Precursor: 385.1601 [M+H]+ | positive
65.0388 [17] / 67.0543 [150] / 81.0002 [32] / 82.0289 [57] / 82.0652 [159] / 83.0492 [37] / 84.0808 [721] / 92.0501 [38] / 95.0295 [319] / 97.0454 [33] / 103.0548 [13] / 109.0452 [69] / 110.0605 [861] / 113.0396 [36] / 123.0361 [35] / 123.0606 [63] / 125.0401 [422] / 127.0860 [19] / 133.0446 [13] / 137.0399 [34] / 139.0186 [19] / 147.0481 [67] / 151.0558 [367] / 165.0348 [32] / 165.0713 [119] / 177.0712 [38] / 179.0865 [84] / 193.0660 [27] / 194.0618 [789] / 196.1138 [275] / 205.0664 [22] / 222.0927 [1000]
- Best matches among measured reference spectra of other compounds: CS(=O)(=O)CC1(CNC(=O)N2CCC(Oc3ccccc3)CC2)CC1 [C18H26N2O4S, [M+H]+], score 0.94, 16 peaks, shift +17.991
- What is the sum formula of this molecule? C18H25FN2O4S
- For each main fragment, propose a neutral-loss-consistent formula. 222.0927 C12H13FNO2+, 196.1138 C11H15FNO+, 194.0618 C10H9FNO2+, 151.0558 C9H8FO+, 125.0401 C7H6FO+, 110.0605 C6H8NO+, 95.0295 C6H4F+, 84.0808 C5H10N+
- What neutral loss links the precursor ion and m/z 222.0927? C6H13NO2S
- Please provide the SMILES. CS(=O)(=O)CC1(CNC(=O)N2CCC(Oc3ccc(F)cc3)CC2)CC1
- Instrument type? Bruker timsTOF Pro 2
- Collision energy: 40 eV
- Collision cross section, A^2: 193.8
